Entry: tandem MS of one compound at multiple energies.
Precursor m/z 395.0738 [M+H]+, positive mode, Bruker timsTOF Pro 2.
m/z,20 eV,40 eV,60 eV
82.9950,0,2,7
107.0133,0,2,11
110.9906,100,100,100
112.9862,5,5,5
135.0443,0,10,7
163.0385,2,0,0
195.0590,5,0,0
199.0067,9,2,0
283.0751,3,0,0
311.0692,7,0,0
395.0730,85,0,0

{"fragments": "135.0443 C8H7O2+; 110.9906 C5H3OS+; 107.0133 C6H3O2+", "formula": "C17H18N2O5S2", "smiles": "O=C(c1cccs1)N1CCN(S(=O)(=O)c2ccc3c(c2)OCCO3)CC1"}
